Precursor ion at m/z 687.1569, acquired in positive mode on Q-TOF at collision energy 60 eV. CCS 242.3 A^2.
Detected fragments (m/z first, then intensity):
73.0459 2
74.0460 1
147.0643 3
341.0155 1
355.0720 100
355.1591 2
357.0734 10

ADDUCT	[2M+Na]+
FORMULA	C16H16N2O4S
SMILES	COC(=O)c1ccc(C(=O)N(CCC(N)=O)c2ccccc2)s1
